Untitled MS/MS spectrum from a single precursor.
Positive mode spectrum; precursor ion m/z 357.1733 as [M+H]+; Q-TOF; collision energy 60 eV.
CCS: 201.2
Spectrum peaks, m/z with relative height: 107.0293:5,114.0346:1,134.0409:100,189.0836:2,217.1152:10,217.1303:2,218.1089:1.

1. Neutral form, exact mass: 356.1649
2. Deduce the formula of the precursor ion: C19H22FN4O2+
3. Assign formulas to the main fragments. 217.1152 C13H14FN2+; 134.0409 C8H5FN+; 107.0293 C7H4F+
4. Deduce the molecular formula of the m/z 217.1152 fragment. C13H14FN2+
5. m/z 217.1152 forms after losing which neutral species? C6H8N2O2
6. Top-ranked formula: C19H21FN4O2
7. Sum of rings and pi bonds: 11
8. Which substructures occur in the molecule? tertiary amine; nitrile; benzene ring; piperidine; aryl fluoride
9. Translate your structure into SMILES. C(c1cc(C#N)ccc1F)N1CCCCC1c1nnc(C2CCCO2)o1
